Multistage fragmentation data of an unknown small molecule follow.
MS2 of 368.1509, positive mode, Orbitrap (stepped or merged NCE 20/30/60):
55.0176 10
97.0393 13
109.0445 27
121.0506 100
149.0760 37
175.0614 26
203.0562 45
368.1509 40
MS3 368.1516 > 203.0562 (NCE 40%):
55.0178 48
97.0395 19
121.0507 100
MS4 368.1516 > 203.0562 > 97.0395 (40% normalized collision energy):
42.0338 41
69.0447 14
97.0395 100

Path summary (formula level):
C19H19FN5O2+ -(C10H12FN)-> C9H7N4O2+ -(C5H2N2O)-> C4H5N2O+
1. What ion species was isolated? [M+H]+
2. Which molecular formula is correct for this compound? C19H18FN5O2
3. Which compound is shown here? 1-[2-(3-fluorophenyl)pyrrolidin-1-yl]-3-[3-(pyrimidin-2-yl)-1,2,4-oxadiazol-5-yl]propan-1-one
4. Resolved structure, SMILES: O=C(CCc1nc(-c2ncccn2)no1)N1CCCC1c1cccc(F)c1
